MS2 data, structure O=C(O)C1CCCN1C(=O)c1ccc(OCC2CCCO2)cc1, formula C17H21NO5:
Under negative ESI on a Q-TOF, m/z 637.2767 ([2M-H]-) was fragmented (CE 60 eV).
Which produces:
[93.0358,0.05] = C6H5O-, [118.0310,0.09] = C7H4NO-, [121.0286,0.10], [159.0352,0.06] = C9H5NO2-, [160.0756,0.55], [161.0838,0.11], [177.0906,0.37], [177.0981,0.09], [187.0605,0.21], [187.0658,0.10] = C11H9NO2-, [188.0720,0.10] = C11H10NO2-, [189.0766,0.25], [189.0808,0.15] = C11H11NO2-, [246.1122,0.17], [272.1270,0.47], [274.1442,0.15], [318.1331,1.00]
